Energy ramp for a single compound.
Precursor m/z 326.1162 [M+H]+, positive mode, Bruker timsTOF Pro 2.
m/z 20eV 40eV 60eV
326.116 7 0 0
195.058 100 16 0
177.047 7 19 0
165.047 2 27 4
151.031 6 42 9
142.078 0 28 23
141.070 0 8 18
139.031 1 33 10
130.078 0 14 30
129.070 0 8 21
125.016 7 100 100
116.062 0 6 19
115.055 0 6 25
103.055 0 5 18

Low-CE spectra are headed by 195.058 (C11H12ClO+); high-CE spectra are headed by 125.016 (C7H6Cl+).
Can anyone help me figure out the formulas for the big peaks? 195.058 C11H12ClO+, 177.047 C11H10Cl+, 165.047 C10H10Cl+, 151.031 C9H8Cl+, 142.078 C11H10+, 141.070 C11H9+, 139.031 C8H8Cl+, 130.078 C10H10+
Determine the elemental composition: C16H20ClNO4
Which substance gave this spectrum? 2-{[4-(2-chlorophenyl)oxan-4-yl]formamido}butanoic acid
SMILES: CCC(NC(=O)C1(c2ccccc2Cl)CCOCC1)C(=O)O
